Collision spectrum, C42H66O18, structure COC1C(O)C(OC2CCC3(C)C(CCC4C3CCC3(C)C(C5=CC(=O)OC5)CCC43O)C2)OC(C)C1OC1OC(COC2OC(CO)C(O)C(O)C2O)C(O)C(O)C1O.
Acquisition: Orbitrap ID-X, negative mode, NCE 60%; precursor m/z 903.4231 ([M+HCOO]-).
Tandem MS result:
MZ = { 71.0135,85.0292,59.0136,101.0241,73.0292,113.0239,89.0242 };
abundance = { 1.00,0.57,0.56,0.53,0.42,0.27,0.23 };
ann = ["C3H3O2-","C4H5O2-","C2H3O2-","C4H5O3-","C3H5O2-","C5H5O3-","C3H5O3-"]
